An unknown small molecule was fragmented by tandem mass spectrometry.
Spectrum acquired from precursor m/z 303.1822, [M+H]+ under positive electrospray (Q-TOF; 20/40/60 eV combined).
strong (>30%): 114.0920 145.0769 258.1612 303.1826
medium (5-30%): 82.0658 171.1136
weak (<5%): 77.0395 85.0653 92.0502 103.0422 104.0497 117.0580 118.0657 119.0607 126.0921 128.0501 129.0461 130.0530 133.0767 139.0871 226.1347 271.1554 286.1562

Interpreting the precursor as [M+H]+ gives M = 303.1822 - 1.0073, i.e. 302.1749 Da.
Mass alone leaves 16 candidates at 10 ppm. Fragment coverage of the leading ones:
C13H23FN4O3 -1.6 ppm, 42%
C16H22N4O2 +2.1 ppm, 98%
C14H27N2O3P -3.3 ppm, 43%
C15H27ClN2O2 -3.9 ppm, 40%
C13H26N4O2S -9.0 ppm, 41%
C16H22N4O2 was retained as the molecular formula: +2.1 ppm, RDBE 8, best fragment agreement.
Taking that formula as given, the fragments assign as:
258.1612 C15H20N3O+, loss of formamide (or NH3 + CO) (CH3NO)
226.1347 C14H16N3+, loss of C2H7NO2
171.1136 C8H15N2O2+, loss of C8H8N2
145.0769 C9H9N2+, loss of C7H14N2O2
133.0767 C8H9N2+, loss of C8H14N2O2
114.0920 C6H12NO+, loss of C10H11N3O
82.0658 C5H8N+, loss of C11H15N3O2
These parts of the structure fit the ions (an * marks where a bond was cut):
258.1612 *C1(COC)CCCN1Cc1nc2ccccc2n1C
226.1347 *CC1(*)CCCN1Cc1nc2ccccc2n1C
171.1136 *CN1CCCC1(COC)C(N)=O
145.0769 *Cc1nc2ccccc2n1C
Match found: C16H22N4O2 / COCC1(C(N)=O)CCCN1Cc1nc2ccccc2n1C
